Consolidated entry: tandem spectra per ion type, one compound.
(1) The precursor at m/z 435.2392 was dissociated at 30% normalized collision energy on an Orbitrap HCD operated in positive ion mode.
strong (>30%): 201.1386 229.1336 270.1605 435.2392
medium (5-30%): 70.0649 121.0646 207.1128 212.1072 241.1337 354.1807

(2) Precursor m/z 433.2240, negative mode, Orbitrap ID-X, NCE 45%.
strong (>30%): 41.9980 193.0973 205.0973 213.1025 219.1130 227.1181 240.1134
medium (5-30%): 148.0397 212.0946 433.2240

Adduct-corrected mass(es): 434.2319 from 435.2392 as [M+H]+; 434.2313 from 433.2240 as [M-H]-.
formula	C25H30N4O3
fragments	from the [M-H]- precursor, 240.1134 C14H14N3O-; 219.1130 C12H15N2O2-; 213.1025 C13H13N2O-; 205.0973 C11H13N2O2-; 193.0973 C10H13N2O2-
class	Organic acids and derivatives > Carboxylic acids and derivatives
smiles	c1(C)ccc(C2=NC3(CCN(CC(=O)NCc4cccc(OC)c4)CC3)NC2=O)cc1C
